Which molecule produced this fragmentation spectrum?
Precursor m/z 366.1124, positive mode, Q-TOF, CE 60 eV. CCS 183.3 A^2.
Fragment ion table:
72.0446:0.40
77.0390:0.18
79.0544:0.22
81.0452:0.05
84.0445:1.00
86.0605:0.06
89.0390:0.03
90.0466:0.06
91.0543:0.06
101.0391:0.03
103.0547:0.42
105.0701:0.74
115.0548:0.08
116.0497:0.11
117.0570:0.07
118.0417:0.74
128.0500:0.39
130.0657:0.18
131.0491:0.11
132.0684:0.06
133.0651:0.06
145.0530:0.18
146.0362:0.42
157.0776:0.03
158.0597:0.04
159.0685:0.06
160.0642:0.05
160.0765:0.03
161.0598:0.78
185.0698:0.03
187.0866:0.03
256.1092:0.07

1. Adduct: [M+H]+
2. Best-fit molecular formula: C16H19N3O5S
3. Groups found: methoxy, sulfonamide, benzene ring, morpholine
4. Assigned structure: COc1ccccc1C=Cc1nnc(C2CN(S(C)(=O)=O)CCO2)o1
5. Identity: 4-methanesulfonyl-2-{5-[2-(2-methoxyphenyl)ethenyl]-1,3,4-oxadiazol-2-yl}morpholine
